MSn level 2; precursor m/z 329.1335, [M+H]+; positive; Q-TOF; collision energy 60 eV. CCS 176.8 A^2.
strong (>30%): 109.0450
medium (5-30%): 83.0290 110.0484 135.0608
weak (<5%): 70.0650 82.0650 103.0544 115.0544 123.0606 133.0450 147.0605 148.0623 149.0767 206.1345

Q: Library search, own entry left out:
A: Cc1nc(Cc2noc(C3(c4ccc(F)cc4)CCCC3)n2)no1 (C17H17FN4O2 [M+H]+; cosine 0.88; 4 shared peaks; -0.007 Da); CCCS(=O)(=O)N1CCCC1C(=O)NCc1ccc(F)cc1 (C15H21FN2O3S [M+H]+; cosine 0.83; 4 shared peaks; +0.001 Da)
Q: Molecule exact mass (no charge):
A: 328.1257
Q: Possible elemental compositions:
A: C15H21FN2O3S (+1.6 ppm), C14H26ClFO3S (-4.0 ppm), C10H19F3N6OS (-9.4 ppm); 59 CHNOPSFCl formulas within 10 ppm
Q: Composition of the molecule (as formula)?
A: C15H21FN2O3S
Q: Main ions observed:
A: 135.0608 C9H8F+, 123.0606 C8H8F+, 115.0544 C9H7+, 109.0450 C7H6F+
Q: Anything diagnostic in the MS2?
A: 109.0450 = fluorobenzyl
Q: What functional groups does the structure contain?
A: amide; sulfonamide; benzene ring; piperidine; aryl fluoride
Q: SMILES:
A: CNS(=O)(=O)CC(=O)N1CCC(Cc2ccccc2F)CC1
Q: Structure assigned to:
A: 2-{4-[(2-fluorophenyl)methyl]piperidin-1-yl}-N-methyl-2-oxoethane-1-sulfonamide
